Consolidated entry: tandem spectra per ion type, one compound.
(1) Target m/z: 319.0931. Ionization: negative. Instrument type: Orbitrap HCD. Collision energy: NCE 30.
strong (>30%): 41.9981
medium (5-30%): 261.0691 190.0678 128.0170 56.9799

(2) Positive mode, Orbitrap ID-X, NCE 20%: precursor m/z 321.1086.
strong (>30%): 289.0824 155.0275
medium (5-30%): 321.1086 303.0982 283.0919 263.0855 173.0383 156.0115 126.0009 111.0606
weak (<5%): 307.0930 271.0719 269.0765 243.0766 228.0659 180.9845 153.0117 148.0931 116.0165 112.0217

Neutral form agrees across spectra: 320.1004 from 319.0931 as [M-H]-, 320.1013 from 321.1086 as [M+H]+.
Assigned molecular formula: C13H18F2N2O3S
Product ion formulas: from the [M+H]+ precursor, 303.0982 C13H17F2N2O2S+; 289.0824 C12H15F2N2O2S+; 156.0115 C6H6NO2S+; 155.0275 C6H7N2OS+; 111.0606 C7H8F+
Give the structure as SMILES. COCc1ncc(C(=O)NCC2(O)CCC(F)(F)CC2)s1
